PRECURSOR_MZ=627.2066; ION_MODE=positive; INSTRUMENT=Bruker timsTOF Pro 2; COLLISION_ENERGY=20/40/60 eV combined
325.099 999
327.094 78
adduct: [2M+Na]+
neutral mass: 302.1089
formula: C16H18N2O2S
precursor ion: C32H36N4NaO4S2+
